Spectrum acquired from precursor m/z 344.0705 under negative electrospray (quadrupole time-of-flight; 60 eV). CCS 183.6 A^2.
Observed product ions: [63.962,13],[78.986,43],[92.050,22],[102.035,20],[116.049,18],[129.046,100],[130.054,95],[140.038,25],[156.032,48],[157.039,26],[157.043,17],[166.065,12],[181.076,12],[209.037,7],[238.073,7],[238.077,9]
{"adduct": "[M-H]-", "neutral_mass": "345.0783", "precursor_ion": "C16H14N3O4S-", "formula": "C16H15N3O4S", "rdbe": "11", "groups": "amide, benzene ring, furan, pyrazole", "smiles": "O=C(Nc1cnn(-c2ccccc2S(C)(=O)=O)c1)c1ccoc1C"}
